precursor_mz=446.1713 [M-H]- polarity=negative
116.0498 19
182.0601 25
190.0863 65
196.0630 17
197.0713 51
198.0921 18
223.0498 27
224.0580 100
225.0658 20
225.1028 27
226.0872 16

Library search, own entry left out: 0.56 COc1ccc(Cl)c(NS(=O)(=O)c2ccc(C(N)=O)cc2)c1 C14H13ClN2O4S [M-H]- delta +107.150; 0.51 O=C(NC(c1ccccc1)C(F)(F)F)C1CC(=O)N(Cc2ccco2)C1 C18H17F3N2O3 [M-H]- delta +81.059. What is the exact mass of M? 447.1794. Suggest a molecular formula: C25H25N3O5. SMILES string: CCN1C(=O)c2cc(NC(=O)NCc3ccc(OC)c(OC)c3)ccc2Oc2ccccc21. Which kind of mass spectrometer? Orbitrap ID-X. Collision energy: NCE 60.
